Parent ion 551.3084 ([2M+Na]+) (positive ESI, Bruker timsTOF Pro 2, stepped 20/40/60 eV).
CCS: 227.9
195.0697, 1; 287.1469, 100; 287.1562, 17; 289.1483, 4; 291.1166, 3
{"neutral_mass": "264.1586", "formula": "C13H20N4O2"}
